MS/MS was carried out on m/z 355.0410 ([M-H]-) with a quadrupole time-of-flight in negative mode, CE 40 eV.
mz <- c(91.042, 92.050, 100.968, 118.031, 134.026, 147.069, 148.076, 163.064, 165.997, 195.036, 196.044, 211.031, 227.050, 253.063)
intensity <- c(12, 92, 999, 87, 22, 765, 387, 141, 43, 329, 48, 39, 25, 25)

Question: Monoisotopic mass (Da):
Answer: 356.0476
Question: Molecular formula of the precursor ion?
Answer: C12H14F3N2O3S2-
Question: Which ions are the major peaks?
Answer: 148.076 C9H10NO-; 147.069 C9H9NO-; 100.968 CF3S-
Question: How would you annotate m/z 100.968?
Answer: CF3S-
Question: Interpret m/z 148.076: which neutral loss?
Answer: C3H4F3NO2S2
Question: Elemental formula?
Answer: C12H15F3N2O3S2
Question: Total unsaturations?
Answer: 5
Question: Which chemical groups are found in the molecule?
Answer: amide; sulfonamide; thioether; benzene ring; trifluoromethyl
Question: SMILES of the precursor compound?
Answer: CCC(=O)Nc1ccc(S(=O)(=O)NCCSC(F)(F)F)cc1
